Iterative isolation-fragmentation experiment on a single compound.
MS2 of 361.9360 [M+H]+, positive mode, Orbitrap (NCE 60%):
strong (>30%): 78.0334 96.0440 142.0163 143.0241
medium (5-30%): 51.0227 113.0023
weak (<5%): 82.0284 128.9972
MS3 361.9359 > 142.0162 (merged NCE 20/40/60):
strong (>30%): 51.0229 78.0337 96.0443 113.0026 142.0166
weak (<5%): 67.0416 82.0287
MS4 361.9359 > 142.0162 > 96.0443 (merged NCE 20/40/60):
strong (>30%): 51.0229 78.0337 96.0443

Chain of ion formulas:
C11H10BrClN3O2S+ -(C6H5BrO2S)-> C5H5ClN3+
Formula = C11H9BrClN3O2S
Smiles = O=S(=O)(NNc1cccc(Cl)n1)c1ccc(Br)cc1
